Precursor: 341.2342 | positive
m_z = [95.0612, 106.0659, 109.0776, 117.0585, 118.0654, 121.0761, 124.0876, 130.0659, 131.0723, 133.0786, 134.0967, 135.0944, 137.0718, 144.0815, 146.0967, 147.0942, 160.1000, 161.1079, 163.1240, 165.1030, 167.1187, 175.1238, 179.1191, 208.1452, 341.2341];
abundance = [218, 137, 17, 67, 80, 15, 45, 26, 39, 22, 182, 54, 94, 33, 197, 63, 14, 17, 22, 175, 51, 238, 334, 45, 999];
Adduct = [M+H]+
Formula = C20H28N4O
Fragments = 179.1191 C10H15N2O+, 175.1238 C11H15N2+, 165.1030 C9H13N2O+, 146.0967 C10H12N+, 137.0718 C7H9N2O+, 134.0967 C9H12N+, 106.0659 C7H8N+, 95.0612 C5H7N2+
Smiles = Cn1nccc1C1OCCCC1CNCC1(c2ccccn2)CCC1
Instrument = Bruker timsTOF Pro 2
Collision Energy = stepped 20/40/60 eV
Ccs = 179.8
